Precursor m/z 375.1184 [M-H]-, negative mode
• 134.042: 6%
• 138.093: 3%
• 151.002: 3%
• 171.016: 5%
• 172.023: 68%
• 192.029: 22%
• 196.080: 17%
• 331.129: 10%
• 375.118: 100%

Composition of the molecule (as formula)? C19H21FN2O3S
Assign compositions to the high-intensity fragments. 331.129 C18H20FN2OS-; 192.029 C10H7FNS-; 172.023 C10H6NS-
Precursor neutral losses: CO2 (carbon dioxide) to 331.129
Give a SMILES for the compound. O=C(O)CCC1CCCCN1C(=O)c1csc(Cc2ccccc2F)n1
Which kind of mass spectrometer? Bruker timsTOF Pro 2
Collision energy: 20/40/60 eV combined
Collision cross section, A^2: 185.4
